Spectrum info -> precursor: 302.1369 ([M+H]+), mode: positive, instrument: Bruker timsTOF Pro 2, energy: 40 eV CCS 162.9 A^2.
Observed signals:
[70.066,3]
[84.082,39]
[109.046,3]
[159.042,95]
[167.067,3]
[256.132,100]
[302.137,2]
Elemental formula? C15H18F3NO2
Structure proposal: O=C(O)C1CCCN1CCCc1ccc(C(F)(F)F)cc1
